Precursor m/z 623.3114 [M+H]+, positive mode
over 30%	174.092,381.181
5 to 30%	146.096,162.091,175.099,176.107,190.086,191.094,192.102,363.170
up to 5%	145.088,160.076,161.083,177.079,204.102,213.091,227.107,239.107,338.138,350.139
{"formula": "C38H42N2O6", "class": "Lignans, neolignans and related compounds", "smiles": "COc1ccc2cc1Oc1ccc(cc1)CC1c3cc(c(OC)cc3CCN1C)Oc1c(OC)c(OC)cc3c1C(C2)N(C)CC3", "name": "Pheanthine", "reported_from": "Stephania cephalantha, Stephania tetrandra, Triclisia patens, Isopyrum thalictroides, among others", "instrument": "Orbitrap ID-X", "collision_energy": "NCE 60"}
